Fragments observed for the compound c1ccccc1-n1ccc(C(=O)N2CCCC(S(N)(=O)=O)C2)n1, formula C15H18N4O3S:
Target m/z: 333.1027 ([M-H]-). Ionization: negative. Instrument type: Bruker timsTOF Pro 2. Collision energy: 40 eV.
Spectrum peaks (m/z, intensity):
{"mz_values": [61.970,63.963,78.973,79.981,92.050,143.062], "intensity_values": [13,11,10,100,3,10]}
